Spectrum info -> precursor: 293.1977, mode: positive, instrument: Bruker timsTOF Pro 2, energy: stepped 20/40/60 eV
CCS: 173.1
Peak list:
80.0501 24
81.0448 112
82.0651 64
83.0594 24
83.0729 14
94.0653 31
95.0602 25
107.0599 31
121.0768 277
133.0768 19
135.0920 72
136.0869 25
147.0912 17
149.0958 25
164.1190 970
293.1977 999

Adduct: [M+H]+
Formula: C15H24N4O2
Smiles: O=C(CN1CCCC(c2ccn[nH]2)C1)NCC1CCOC1
